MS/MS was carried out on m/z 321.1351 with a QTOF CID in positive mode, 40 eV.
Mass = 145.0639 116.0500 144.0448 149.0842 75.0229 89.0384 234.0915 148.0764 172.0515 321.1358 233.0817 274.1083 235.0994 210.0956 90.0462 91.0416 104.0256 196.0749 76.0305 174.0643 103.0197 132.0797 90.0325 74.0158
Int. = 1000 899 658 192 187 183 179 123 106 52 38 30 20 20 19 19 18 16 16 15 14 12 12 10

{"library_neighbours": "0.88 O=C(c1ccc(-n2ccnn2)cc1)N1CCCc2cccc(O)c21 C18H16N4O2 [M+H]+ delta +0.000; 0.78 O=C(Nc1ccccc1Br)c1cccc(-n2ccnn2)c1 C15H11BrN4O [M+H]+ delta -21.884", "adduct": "[M+H]+", "formula": "C18H16N4O2", "rdbe": "13", "groups": "amide, phenol, benzene ring", "smiles": "O=C(c1cccc(-n2ccnn2)c1)N1CCCc2cccc(O)c21", "name": "1-[3-(1H-1,2,3-triazol-1-yl)benzoyl]-1,2,3,4-tetrahydroquinolin-8-ol"}
